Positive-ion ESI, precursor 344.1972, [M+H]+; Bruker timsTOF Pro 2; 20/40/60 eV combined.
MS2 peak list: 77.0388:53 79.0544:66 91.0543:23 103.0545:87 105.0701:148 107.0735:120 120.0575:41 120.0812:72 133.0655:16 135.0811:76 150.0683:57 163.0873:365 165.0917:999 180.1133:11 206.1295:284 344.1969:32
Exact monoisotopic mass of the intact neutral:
343.1896
Assign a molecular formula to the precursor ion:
C19H26N3O3+
Which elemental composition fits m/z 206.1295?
C11H16N3O+
Do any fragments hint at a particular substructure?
91.0543 = benzyl/tropylium, 77.0388 = phenyl
What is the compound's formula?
C19H25N3O3
Unsaturation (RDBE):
9
Give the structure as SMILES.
COc1ccc(C(C)NC(=O)NCCc2ccc(C)nc2)c(OC)c1
Compound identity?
3-[1-(2,4-dimethoxyphenyl)ethyl]-1-[2-(6-methylpyridin-3-yl)ethyl]urea
